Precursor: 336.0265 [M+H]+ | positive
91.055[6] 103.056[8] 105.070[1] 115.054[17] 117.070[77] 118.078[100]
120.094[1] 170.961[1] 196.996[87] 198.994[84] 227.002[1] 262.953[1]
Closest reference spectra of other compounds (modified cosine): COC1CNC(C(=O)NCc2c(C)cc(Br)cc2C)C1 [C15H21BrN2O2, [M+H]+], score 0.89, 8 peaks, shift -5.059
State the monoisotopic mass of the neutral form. 335.0191
Elemental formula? C12H18BrNO3S
Peak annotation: 196.996 C9H10Br+; 118.078 C9H10+; 117.070 C9H9+; 115.054 C9H7+
Functional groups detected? alcohol, sulfonamide, benzene ring, aryl bromide
Write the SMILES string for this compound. Cc1cc(C)c(S(=O)(=O)NCCCO)c(C)c1Br
Instrument: Bruker timsTOF Pro 2
Collision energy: 40 eV
Collision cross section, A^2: 165.8
